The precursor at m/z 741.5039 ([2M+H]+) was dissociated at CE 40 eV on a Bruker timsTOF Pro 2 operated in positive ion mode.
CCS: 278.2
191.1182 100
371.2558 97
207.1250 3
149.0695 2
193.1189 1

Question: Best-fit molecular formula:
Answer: C20H30N6O
Question: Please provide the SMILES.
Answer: CCCN(CC)c1ccc(C(=O)N2CCC(c3n[nH]c(CC)n3)CC2)cn1
Question: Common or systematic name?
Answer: N-ethyl-5-[4-(5-ethyl-1H-1,2,4-triazol-3-yl)piperidine-1-carbonyl]-N-propylpyridin-2-amine
